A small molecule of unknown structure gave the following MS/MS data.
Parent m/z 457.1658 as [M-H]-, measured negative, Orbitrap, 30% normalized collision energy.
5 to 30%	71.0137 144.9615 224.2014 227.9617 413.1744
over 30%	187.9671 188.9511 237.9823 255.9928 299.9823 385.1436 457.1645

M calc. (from [M-H]-): 457.1658 + 1.0073 = 458.1731 Da
Candidates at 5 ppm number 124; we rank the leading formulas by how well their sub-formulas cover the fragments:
C17H31FN2O9S -0.8 ppm, 100%
C21H32ClN2O5P -1.4 ppm, 100%
C22H32Cl2N2O4 -1.8 ppm, 100%
C19H34ClF2N2O2PS -1.0 ppm, 91%
Parsimony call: C22H32Cl2N2O4 (-1.8 ppm, RDBE 7) beats C17H31FN2O9S, which covers the fragments equally but needs more heteroatom kinds.
How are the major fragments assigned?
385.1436 C19H27Cl2N2O2-, loss of C3H4O2
299.9823 C12H8Cl2NO4-, loss of C10H23N
255.9928 C11H8Cl2NO2-, loss of C11H23NO2
237.9823 C11H6Cl2NO-, loss of C11H25NO3
227.9617 C9H4Cl2NO2-, loss of C13H27NO2
187.9671 C7H4Cl2NO-, loss of C15H27NO3
71.0137 C3H3O2-, loss of C19H28Cl2N2O2
Fragment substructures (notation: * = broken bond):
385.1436 *C(NC(=O)c1ccc(Cl)c(Cl)c1)C(=O)N(CCCCC)CCCCC
299.9823 *C(=O)C(CCC(=O)O)NC(=O)c1ccc(Cl)c(Cl)c1
227.9617 *C(=O)C(*)NC(=O)c1ccc(Cl)c(Cl)c1
187.9671 *NC(=O)c1ccc(Cl)c(Cl)c1
On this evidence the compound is Lorglumide (C22H32Cl2N2O4), SMILES CCCCCN(CCCCC)C(=O)C(CCC(=O)O)NC(=O)c1ccc(Cl)c(Cl)c1.
